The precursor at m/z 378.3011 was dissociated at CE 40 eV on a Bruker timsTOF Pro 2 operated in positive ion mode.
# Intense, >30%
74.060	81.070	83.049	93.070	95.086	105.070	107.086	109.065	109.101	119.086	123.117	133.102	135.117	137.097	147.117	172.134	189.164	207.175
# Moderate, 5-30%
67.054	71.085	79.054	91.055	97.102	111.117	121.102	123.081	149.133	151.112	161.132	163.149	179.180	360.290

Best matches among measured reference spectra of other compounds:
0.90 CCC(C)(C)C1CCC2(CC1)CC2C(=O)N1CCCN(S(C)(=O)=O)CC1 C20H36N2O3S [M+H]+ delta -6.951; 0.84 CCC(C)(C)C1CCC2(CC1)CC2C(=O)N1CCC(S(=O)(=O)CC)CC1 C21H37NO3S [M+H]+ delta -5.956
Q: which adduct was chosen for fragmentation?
[M+H]+
Predicted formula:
C23H39NO3
Molecular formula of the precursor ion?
C23H40NO3+
Note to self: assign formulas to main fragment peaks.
207.175 C14H23O+; 189.164 C14H21+; 172.134 C9H18NO2+; 123.117 C9H15+; 109.101 C8H13+; 95.086 C7H11+; 81.070 C6H9+; 74.060 C3H8NO+
The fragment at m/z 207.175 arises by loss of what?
C9H17NO2
SMILES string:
C1CC(C(C)(C)CC)CCC12CC2C(=O)N1CCOC2(CCOCC2)CC1
